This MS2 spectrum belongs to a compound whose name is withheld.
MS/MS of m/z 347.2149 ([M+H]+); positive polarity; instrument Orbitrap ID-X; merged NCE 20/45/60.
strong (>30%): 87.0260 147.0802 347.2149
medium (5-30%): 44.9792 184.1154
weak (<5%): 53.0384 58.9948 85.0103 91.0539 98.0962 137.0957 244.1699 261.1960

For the [M+H]+ case the neutral comes to 347.2149 - 1.0073 = 346.2076 Da.
14 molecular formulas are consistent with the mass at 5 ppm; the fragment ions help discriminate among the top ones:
C10H28F2N8OS +0.4 ppm, 48%
C20H30N2OS -0.8 ppm, 100%
C13H27FN8S +3.7 ppm, 62%
C17H31FN2O2S -4.1 ppm, 63%
The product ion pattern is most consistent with C20H30N2OS (mass error -0.8 ppm, RDBE 7).
Assign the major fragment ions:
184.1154 C10H18NS+, loss of C10H13NO
147.0802 C10H11O+, loss of C10H20N2S
91.0539 C7H7+, loss of C13H24N2OS; benzyl/tropylium
87.0260 C4H7S+, loss of C16H24N2O
44.9792 CHS+, loss of C19H30N2O
Here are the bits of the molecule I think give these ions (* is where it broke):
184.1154 *CC1CCN(C2CCSC2)CC1
147.0802 *C(=O)c1ccc(CCC)cc1
91.0539 *Cc1ccc(*)cc1
87.0260 *C1CCSC1
Structure: C(=O)(NCC1CCN(C2CCSC2)CC1)c1ccc(CCC)cc1 (C20H30N2OS).
